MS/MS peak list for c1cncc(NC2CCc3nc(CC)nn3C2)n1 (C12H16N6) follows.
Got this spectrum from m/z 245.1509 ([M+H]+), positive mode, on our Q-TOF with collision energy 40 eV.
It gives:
#m/z, Int.
150.103, 100
148.087, 27
134.072, 59
133.064, 17
124.087, 27
122.072, 9
120.056, 12
117.045, 11
112.088, 7
108.057, 23
107.061, 27
96.056, 8
95.061, 15
79.030, 10
78.035, 15
68.050, 7
CCS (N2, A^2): 160.5
